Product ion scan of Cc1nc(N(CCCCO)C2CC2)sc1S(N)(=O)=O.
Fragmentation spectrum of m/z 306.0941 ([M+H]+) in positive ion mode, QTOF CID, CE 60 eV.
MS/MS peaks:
[[70.995,47], [71.990,53], [77.039,26], [83.061,23], [87.014,100], [98.006,29], [99.014,39], [100.022,59], [112.009,70], [114.037,30], [125.018,36], [126.038,62], [127.033,26], [139.032,69], [206.006,41], [218.005,35]]
Ion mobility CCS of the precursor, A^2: 166.9
